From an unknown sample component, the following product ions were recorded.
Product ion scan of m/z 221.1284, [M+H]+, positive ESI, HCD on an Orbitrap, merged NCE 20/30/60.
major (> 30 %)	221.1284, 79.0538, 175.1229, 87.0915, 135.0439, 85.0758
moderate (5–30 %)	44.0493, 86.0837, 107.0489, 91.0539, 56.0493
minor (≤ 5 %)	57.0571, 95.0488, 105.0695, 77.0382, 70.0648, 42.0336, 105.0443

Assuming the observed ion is [M+H]+, M is 221.1284 - 1.0073 = 220.1211 Da.
There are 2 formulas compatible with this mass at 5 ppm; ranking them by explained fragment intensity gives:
C12H16N2O2 -0.2 ppm, 100%
C7H17ClN6 +3.6 ppm, 42%
m/z 175.1229 cannot arise from C7H17ClN6, but from C12H16N2O2 it is readily C11H15N2+.
In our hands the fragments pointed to C12H16N2O2: -0.2 ppm, RDBE 6.
Diagnostic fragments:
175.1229 C11H15N2+, loss of formic acid (or H2O + CO) (CH2O2)
135.0439 C8H7O2+, loss of C4H10N2
87.0915 C4H11N2+, loss of C8H6O2
85.0758 C4H9N2+, loss of C8H8O2
79.0538 C6H7+, loss of C6H10N2O2
Annotated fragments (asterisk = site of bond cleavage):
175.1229 *C(c1ccccc1)N1CCNCC1
135.0439 *C(C(=O)O)c1ccccc1
87.0915 *N1CCNCC1
85.0758 *N1CCNCC1
Verdict: 2-phenyl-2-(piperazin-1-yl)acetic acid, formula C12H16N2O2, SMILES c1cccc(C(C(=O)O)N2CCNCC2)c1.
